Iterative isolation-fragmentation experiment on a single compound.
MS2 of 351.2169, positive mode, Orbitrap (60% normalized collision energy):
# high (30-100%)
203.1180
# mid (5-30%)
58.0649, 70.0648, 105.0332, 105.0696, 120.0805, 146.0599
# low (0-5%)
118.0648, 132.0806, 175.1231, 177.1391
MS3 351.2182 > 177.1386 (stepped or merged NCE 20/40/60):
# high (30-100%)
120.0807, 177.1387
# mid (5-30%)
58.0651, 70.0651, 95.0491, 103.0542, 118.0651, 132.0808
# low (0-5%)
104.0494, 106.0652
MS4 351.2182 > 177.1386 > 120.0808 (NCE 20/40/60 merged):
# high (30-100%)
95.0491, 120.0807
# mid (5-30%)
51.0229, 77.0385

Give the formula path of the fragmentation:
C21H27N4O+ -(C10H10N2O)-> C11H17N2+ -(C3H7N)-> C8H10N+
adduct: [M+H]+
formula: C21H26N4O
smiles: CN1CCN(c2ccc(C(=O)Nc3ccc(C4CC4N)cc3)cc2)CC1
